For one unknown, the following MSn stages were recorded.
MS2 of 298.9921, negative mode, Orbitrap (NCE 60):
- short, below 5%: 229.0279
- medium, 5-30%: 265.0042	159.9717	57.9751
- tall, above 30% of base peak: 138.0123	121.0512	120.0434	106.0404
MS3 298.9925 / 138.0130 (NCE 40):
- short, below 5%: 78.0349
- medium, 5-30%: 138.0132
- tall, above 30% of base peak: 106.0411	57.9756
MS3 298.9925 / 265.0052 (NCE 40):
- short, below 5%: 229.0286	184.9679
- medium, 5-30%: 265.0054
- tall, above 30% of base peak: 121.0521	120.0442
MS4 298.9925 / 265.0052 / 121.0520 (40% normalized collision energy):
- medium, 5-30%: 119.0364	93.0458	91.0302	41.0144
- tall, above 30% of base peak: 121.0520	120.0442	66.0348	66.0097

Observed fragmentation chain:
C11H9Cl2N4S-, minus C6H5Cl2N gives C5H4N3S-
C11H9Cl2N4S-, minus H2S gives C11H7Cl2N4-, minus C6H2Cl2 gives C5H5N4-
1. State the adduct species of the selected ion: [M-H]-
2. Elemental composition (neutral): C11H10Cl2N4S
3. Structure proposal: Cc1cc2n(n1)SC(Nc1cc(Cl)ccc1Cl)N2
